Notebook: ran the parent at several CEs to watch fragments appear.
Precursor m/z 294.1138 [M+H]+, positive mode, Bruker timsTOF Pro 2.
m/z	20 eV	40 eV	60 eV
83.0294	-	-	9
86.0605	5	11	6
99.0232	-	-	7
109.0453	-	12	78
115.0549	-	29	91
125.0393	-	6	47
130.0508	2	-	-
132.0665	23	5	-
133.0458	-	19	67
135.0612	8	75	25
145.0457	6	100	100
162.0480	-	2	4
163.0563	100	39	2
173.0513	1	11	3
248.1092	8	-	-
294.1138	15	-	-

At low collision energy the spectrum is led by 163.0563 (C10H8FO+); at high energy, 145.0457 (C10H6F+) takes over.
Fragments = 163.0563 C10H8FO+; 145.0457 C10H6F+; 135.0612 C9H8F+; 133.0458 C9H6F+; 132.0665 C5H10NO3+; 109.0453 C7H6F+; 86.0605 C4H8NO+
Formula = C15H16FNO4
Smiles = O=C(O)C1CN(C(=O)C2CC2c2cccc(F)c2)CCO1
